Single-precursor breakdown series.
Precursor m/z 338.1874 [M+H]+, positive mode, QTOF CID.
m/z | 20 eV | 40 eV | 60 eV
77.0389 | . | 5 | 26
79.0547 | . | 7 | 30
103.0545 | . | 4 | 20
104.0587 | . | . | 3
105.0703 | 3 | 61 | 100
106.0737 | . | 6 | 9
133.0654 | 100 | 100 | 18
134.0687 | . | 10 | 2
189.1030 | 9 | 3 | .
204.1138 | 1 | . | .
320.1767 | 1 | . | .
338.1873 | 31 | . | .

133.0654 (C9H9O+) is most intense at low collision energy but is overtaken by 105.0703 (C8H9+) at high collision energy.
1. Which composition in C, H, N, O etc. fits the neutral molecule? C20H23N3O2
2. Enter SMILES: Cc1ccc(C)c(C(=O)Nc2cc(C(N)=O)ccc2N2CCCC2)c1
